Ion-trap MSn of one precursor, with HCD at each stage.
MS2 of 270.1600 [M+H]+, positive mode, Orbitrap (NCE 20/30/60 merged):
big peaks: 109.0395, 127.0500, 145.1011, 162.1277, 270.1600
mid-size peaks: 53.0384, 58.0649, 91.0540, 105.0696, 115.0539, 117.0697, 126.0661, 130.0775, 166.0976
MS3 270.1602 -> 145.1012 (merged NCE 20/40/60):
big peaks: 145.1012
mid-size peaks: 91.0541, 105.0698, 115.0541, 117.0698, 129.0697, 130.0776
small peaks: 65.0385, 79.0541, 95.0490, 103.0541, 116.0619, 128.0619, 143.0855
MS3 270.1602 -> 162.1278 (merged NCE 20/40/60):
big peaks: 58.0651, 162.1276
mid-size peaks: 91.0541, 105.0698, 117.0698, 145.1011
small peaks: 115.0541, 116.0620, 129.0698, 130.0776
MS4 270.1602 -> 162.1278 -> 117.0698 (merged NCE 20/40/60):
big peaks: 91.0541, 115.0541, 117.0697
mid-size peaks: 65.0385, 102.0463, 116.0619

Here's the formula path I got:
C16H20N3O+ -(C5H7N3O)-> C11H13+
C16H20N3O+ -(C5H4N2O)-> C11H16N+ -(C2H7N)-> C9H9+
{"formula": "C16H19N3O", "smiles": "c1cccc2c1CC(CC)N(C(=O)c1cc(C)[nH]n1)C2"}
